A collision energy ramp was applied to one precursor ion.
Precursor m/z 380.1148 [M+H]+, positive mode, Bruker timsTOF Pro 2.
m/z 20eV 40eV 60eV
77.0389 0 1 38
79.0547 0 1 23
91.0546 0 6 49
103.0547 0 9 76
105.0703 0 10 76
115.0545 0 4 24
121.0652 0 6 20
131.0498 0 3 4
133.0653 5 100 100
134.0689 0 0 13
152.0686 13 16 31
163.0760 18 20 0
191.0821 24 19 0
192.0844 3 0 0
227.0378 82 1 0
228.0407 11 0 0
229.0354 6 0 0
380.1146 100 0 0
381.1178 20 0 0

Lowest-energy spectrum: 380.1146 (C16H21F3NO4S+) on top. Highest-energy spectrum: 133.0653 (C9H9O+) on top.
- Product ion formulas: 227.0378 C10H11O4S+, 152.0686 C6H9F3N+, 133.0653 C9H9O+, 121.0652 C8H9O+, 115.0545 C9H7+, 105.0703 C8H9+, 103.0547 C8H7+, 91.0546 C7H7+
- What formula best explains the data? C16H20F3NO4S
- SMILES: COC(=O)CCc1ccc(S(=O)(=O)N2CCCC(C(F)(F)F)C2)cc1
